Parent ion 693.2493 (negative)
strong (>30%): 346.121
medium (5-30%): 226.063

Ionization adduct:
[2M-H]-
Elemental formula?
C20H17N3O3
Inferred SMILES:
n1c(C)cc(=O)[nH]c1-c1cccc(NC(=O)c2ccc3c(c2)COC3)c1
Q: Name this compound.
N-[3-(4-methyl-6-oxo-1,6-dihydropyrimidin-2-yl)phenyl]-1,3-dihydro-2-benzofuran-5-carboxamide
Instrument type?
Bruker timsTOF Pro 2
Collision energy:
20/40/60 eV combined
CCS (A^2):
267.5
